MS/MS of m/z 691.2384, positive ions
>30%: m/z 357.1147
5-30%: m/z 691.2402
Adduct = [2M+Na]+
Formula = C16H16F2N4O2
Instrument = Bruker timsTOF Pro 2
Collision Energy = 20 eV
Ccs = 255.3
